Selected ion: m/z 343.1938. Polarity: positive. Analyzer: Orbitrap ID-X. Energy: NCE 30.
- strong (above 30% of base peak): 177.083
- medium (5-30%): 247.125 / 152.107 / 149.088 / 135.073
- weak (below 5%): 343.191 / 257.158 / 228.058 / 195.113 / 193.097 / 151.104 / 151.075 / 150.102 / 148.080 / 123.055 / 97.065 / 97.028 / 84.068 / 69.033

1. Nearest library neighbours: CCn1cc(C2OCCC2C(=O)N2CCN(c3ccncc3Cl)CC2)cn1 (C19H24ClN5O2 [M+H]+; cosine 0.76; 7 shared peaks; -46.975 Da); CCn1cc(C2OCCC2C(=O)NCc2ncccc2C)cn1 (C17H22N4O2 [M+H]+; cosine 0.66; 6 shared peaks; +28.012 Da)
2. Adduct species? [M+H]+
3. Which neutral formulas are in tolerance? C16H24F2N4O2 (-0.6 ppm), C11H30N6O2S2 (-1.9 ppm), C9H24F2N10S (-2.6 ppm), C12H31N4O3PS (+3.1 ppm); 22 CHNOPSFCl formulas within 5 ppm
4. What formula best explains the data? C16H24F2N4O2
5. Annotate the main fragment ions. 247.125 C11H17F2N2O2+, 177.083 C7H11F2N2O+, 152.107 C9H14NO+, 149.088 C6H11F2N2+, 135.073 C5H9F2N2+
6. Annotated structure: CCn1nccc1C1OCCC1C(=O)N1CCN(CC(F)F)CC1
